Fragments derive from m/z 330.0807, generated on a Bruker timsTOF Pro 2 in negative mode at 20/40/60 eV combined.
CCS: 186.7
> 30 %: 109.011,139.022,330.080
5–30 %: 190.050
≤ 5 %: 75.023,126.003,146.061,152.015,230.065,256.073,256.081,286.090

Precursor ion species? [M-H]-
What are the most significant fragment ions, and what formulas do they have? 190.050 C10H8NO3-, 139.022 C7H7OS-, 109.011 C6H5S-
Single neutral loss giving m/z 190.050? C7H8OS
Top-ranked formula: C17H17NO4S
Ring/double-bond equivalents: 10
What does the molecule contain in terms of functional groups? carboxylic acid, amide, benzene ring, thiophene
What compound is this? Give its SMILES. C1COCc2cc(C(=O)NCCc3cccc(C(=O)O)c3)sc21
Can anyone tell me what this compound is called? 3-[2-({4H,6H,7H-thieno[3,2-c]pyran-2-yl}formamido)ethyl]benzoic acid
